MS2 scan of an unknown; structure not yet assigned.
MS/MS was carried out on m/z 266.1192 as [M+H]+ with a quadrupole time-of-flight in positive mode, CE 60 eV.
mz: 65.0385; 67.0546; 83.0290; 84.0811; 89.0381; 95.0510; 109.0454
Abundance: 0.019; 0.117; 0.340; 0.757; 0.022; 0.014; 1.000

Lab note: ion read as [M+H]+, so M = 266.1192 - 1.0073 = 265.1119 Da.
Taking C14H16FNO3 from the 17 candidates at 10 ppm (+1.9 ppm error, RDBE 7).
Fragment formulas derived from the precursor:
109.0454 C7H6F+, loss of C7H11NO3; fluorobenzyl
84.0811 C5H10N+, loss of C9H7FO3
67.0546 C5H7+, loss of C9H10FNO3
Rough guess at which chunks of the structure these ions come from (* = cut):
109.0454 *Cc1cccc(F)c1
84.0811 *NC1(*)CCCC1
67.0546 *C1(*)CCCC1
In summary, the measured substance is O=C(Cc1cccc(F)c1)NC1(C(=O)O)CCCC1, of composition C14H16FNO3.
